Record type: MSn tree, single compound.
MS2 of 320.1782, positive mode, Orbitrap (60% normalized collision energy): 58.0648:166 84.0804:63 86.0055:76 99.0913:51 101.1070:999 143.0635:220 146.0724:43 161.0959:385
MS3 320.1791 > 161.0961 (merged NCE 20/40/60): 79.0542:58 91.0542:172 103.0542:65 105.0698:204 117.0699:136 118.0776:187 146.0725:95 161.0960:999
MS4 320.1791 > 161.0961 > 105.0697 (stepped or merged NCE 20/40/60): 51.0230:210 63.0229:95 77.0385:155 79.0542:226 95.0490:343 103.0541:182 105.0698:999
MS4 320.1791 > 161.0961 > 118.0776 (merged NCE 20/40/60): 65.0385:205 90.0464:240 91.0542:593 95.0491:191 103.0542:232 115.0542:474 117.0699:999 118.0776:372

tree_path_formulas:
C17H26N3OS+ -(C6H13N3S)-> C11H13O+ -(C3H4O)-> C8H9+
C17H26N3OS+ -(C6H13N3S)-> C11H13O+ -(C2H3O)-> C9H10+
- Precursor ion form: [M+H]+
- What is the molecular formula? C17H25N3OS
- SMILES: CN1CCN(C(=S)NC(=O)c2ccc(C(C)(C)C)cc2)CC1
